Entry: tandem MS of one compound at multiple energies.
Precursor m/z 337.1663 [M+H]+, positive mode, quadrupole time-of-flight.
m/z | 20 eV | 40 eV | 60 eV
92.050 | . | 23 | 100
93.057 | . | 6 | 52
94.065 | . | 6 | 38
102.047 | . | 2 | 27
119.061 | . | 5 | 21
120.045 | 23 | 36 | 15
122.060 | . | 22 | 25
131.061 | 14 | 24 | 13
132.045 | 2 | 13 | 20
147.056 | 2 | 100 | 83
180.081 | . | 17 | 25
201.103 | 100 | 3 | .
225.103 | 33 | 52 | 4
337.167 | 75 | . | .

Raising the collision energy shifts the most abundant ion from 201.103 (C12H13N2O+) to 92.050 (C6H6N+).
Fragments	225.103 C14H13N2O+, 201.103 C12H13N2O+, 147.056 C8H7N2O+, 132.045 C8H6NO+, 131.061 C8H7N2+, 122.060 C7H8NO+, 120.045 C7H6NO+, 119.061 C7H7N2+
Formula	C19H20N4O2
Smiles	n1cc(C(=O)NC(c2ccccc2)c2noc(CCC)n2)ccc1C
Name	6-methyl-N-[phenyl(5-propyl-1,2,4-oxadiazol-3-yl)methyl]pyridine-3-carboxamide
